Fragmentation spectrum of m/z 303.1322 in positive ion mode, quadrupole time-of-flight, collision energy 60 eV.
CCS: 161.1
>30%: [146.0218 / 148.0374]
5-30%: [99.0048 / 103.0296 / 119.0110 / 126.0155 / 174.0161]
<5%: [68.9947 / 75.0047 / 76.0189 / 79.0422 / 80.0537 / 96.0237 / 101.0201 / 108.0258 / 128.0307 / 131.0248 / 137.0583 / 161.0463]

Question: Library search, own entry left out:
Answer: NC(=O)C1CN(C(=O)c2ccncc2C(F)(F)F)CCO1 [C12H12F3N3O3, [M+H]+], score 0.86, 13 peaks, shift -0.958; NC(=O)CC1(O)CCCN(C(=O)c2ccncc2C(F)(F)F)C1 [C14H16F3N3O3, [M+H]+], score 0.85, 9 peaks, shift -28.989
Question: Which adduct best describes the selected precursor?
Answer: [M+H]+
Question: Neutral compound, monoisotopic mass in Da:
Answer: 302.1242
Question: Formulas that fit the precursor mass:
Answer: C9H15FN8O3 (-0.6 ppm), C14H17F3N2O2 (+2.4 ppm), C9H20F2N4O3S (+8.3 ppm), C11H21F3N2O2S (-8.8 ppm); 38 CHNOPSFCl formulas within 10 ppm
Question: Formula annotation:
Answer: C14H17F3N2O2
Question: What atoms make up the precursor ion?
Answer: C14H18F3N2O2+
Question: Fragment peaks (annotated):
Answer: 174.0161 C7H3F3NO+, 148.0374 C6H5F3N+, 146.0218 C6H3F3N+, 126.0155 C6H2F2N+, 103.0296 C6H3N2+
Question: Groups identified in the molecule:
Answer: amide; pyridine; morpholine; trifluoromethyl
Question: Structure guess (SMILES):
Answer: CC1CN(C(=O)c2ccncc2C(F)(F)F)CC(C)(C)O1
